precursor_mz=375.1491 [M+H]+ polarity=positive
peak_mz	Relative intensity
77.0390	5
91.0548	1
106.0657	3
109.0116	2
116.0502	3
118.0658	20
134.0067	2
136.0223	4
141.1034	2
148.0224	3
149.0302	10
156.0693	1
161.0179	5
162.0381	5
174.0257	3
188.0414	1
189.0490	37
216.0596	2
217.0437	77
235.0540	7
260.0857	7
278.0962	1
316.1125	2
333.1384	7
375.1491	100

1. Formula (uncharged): C18H22N4O3S
2. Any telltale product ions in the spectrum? 77.0390 = phenyl
3. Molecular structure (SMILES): CC(=O)NCC1CN(C(=O)c2csc(N(C)c3ccccc3)n2)CCO1
4. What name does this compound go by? N-[(4-{2-[methyl(phenyl)amino]-1,3-thiazole-4-carbonyl}morpholin-2-yl)methyl]acetamide
5. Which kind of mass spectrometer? Bruker timsTOF Pro 2
6. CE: 20/40/60 eV combined
7. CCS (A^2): 186.4
